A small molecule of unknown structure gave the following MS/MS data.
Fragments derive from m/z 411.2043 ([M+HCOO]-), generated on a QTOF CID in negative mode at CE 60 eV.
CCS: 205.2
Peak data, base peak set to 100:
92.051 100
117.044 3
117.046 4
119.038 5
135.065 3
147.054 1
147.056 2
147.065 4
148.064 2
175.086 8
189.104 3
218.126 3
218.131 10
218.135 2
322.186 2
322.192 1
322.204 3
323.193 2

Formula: C21H26N4O2
Smiles: NC(=O)Nc1ccc(C(=O)NCC2CCN(CCc3ccccc3)C2)cc1
